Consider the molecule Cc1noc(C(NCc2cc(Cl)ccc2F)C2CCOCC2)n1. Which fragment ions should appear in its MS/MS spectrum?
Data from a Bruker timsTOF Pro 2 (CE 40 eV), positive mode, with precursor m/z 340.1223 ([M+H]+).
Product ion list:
#m/e,relative abundance,Annotation
67.054,8,C5H7+
69.070,3,C5H9+
79.055,6,C6H7+
97.065,32,C6H9O+
143.007,100,C7H5ClF+
256.090,24,C13H16ClFNO+
Ion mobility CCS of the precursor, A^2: 175.0
